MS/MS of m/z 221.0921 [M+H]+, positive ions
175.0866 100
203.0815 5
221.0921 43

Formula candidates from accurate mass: C11H12N2O3 (+0.1 ppm), C9H14F2N2S (+1.1 ppm), C6H13ClN6O (+4.0 ppm)
Elemental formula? C11H12N2O3
Assign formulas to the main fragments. 203.0815 C11H11N2O2+, 175.0866 C10H11N2O+
Annotated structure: CCn1c(=O)n(CC(=O)O)c2ccccc21
MS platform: Orbitrap ID-X
Which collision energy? 15% (normalized)
